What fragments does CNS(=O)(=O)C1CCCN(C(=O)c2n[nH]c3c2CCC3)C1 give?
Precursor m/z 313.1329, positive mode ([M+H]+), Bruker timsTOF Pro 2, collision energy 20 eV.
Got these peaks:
313.133 100 C13H21N4O3S+
282.091 33 C12H16N3O3S+
218.129 86 C12H16N3O+
179.085 29 C6H15N2O2S+
166.098 3 C8H12N3O+
164.082 4 C8H10N3O+
135.056 72 C7H7N2O+
84.081 16 C5H10N+
CCS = 167.9
